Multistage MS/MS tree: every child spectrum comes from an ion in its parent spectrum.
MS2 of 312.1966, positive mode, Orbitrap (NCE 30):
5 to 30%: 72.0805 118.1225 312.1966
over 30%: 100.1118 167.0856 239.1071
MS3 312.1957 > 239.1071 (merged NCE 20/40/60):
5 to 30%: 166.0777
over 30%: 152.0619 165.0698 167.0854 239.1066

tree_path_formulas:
C20H26NO2+ -(C4H11N)-> C16H15O2+
Question: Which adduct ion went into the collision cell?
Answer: [M+H]+
Question: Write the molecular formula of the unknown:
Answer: C20H25NO2
Question: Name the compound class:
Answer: Diphenylmethanes
Question: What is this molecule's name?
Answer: adiphenine
Question: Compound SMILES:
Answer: c1cccc(C(C(=O)OCCN(CC)CC)c2ccccc2)c1
